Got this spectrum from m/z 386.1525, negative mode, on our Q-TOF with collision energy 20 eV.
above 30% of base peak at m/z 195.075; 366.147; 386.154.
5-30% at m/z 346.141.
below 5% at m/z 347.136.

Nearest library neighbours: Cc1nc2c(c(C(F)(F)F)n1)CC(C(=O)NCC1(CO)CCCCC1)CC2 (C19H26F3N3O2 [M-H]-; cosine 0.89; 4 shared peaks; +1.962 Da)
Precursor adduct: [M-H]-
Neutral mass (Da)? 387.1592
Formula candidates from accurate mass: C13H30N3O6PS (+1.2 ppm), C18H24F3N3OS (+1.4 ppm), C23H21N3O3 (+3.8 ppm), C10H23ClF5N7O (+6.5 ppm); 98 CHNOPSFCl formulas within 10 ppm
Formula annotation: C18H24F3N3OS
Can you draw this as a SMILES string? CSC1CCCC(NC(=O)C2CCc3nc(C)nc(C(F)(F)F)c3C2)C1
